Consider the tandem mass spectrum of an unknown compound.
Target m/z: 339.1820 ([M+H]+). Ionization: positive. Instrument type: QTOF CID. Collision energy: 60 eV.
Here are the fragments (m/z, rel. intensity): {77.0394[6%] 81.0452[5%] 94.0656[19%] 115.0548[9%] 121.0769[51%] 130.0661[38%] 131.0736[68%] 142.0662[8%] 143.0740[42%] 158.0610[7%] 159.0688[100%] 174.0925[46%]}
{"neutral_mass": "338.1743", "precursor_ion": "C19H23N4O2+", "fragments": "174.0925 C11H12NO+; 131.0736 C9H9N+; 121.0769 C7H9N2+", "diagnostic_ions": "130.0661 = indolylmethyl (quinolinium), 77.0394 = phenyl", "formula": "C19H22N4O2", "rdbe": "11", "groups": "amide, methoxy, benzene ring, indole, pyrazole", "name": "N-[2-(5-methoxy-1H-indol-3-yl)ethyl]-4,5,6,7-tetrahydro-1H-indazole-6-carboxamide", "smiles": "COc1ccc2[nH]cc(CCNC(=O)C3CCc4cn[nH]c4C3)c2c1"}
